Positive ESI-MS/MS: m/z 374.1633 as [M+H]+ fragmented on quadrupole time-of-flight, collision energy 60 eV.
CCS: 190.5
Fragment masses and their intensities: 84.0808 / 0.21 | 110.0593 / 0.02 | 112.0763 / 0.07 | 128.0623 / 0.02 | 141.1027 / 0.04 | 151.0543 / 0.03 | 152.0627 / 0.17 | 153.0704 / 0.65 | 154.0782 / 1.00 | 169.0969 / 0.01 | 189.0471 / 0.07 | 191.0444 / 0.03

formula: C20H24ClN3O2
smiles: C1CCN(C(=O)NC(C)c2ccc(Cl)c3ccccc23)CC1C(=O)NC
